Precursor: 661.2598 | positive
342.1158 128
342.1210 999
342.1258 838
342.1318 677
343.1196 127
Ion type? [2M+Na]+. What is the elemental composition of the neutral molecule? C16H21N3O2S. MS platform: Bruker timsTOF Pro 2. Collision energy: 40 eV. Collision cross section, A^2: 247.8.
